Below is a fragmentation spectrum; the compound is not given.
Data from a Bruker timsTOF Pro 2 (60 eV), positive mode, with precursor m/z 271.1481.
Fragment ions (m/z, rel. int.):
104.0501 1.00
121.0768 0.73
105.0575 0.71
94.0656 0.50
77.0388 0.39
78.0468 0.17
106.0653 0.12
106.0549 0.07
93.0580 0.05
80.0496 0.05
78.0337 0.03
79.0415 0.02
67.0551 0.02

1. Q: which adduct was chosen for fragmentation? [M+H]+
2. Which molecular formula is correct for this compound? C13H22N2O2S
3. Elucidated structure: CCC(CC)Nc1ccc(C)c(NS(C)(=O)=O)c1
4. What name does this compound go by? N-{2-methyl-5-[(pentan-3-yl)amino]phenyl}methanesulfonamide
